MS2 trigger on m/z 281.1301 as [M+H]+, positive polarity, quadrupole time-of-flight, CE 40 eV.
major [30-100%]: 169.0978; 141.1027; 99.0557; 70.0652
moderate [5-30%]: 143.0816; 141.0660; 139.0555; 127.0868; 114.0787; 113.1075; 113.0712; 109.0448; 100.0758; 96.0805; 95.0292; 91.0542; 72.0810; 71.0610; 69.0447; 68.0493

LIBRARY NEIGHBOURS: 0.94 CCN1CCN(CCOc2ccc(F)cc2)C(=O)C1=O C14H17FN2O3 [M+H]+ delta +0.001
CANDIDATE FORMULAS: C14H17FN2O3 (+1.8 ppm), C8H18FN6O2P (+5.5 ppm), C14H20ClF3 (+8.1 ppm); 24 CHNOPSFCl formulas within 10 ppm
FORMULA: C14H17FN2O3
SMILES: C1(=O)C(=O)N(CC)CCN1CCOc1ccccc1F
